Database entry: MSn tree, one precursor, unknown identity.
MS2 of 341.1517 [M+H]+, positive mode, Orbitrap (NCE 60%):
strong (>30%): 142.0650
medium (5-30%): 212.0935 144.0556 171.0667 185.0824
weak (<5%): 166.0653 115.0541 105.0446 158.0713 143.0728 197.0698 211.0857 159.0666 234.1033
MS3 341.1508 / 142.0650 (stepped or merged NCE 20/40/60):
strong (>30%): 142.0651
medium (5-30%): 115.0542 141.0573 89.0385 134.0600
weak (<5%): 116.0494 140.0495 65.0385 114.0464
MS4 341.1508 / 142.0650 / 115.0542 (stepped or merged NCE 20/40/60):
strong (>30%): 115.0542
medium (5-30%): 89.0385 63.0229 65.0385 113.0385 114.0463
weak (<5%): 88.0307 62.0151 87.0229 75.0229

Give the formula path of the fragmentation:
C20H17N6+, minus C10H9N5 gives C10H8N+, minus CHN gives C9H7+
FORMULA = C20H16N6
CLASS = Organoheterocyclic compounds > Quinolines and derivatives
SMILES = Cn1cc(-c2ccc3ncc(Cc4ccc5ncccc5c4)n3n2)cn1
NAME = NVP-BVU972
